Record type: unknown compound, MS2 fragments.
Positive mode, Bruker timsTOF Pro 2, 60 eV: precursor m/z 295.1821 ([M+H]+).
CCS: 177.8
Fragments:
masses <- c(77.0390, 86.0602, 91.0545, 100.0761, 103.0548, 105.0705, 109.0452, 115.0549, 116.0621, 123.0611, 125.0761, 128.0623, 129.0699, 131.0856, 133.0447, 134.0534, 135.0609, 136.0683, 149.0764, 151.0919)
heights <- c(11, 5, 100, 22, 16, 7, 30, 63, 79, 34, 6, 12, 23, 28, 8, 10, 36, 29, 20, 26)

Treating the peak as [M+H]+ leaves a neutral of 295.1821 - 1.0073 = 294.1748 Da.
Candidates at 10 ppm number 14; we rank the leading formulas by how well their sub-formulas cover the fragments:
C16H23FN2O2 +1.6 ppm, 100%
C19H22N2O +5.5 ppm, 65%
C16H26N2OS -6.0 ppm, 65%
C17H27O2P -0.1 ppm, 60%
Annotation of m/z 135.0609 as C9H8F+ requires C16H23FN2O2; C19H22N2O cannot supply it.
Top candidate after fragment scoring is C16H23FN2O2 at +1.6 ppm with RDBE 6.
Here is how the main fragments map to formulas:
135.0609 C9H8F+, loss of C7H16N2O2
123.0611 C8H8F+, loss of C8H16N2O2
116.0621 C9H8+, loss of C7H16FN2O2
109.0452 C7H6F+, loss of C9H18N2O2; fluorobenzyl
91.0545 C7H7+, loss of C9H17FN2O2; benzyl/tropylium
Rough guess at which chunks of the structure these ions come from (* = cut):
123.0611 *c1cc(C)c(F)c(C)c1
The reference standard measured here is N'-[1-(4-fluoro-3,5-dimethylphenyl)ethyl]-N-methylpentanediamide, C16H23FN2O2, CNC(=O)CCCC(=O)NC(C)c1cc(C)c(F)c(C)c1.
